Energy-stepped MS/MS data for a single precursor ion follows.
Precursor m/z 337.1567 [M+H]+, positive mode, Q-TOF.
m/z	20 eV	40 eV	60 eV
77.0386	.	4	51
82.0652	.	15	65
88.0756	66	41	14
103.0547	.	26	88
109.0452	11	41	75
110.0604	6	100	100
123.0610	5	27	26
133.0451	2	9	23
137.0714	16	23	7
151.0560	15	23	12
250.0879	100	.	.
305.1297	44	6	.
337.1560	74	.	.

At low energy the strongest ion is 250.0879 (C13H13FNO3+), but at high energy 110.0604 (C6H8NO+) outgrows it.
- Proposed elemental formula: C17H21FN2O4
- Compound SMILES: COCCN1CC(C(=O)NC2(c3ccccc3F)COC2)CC1=O
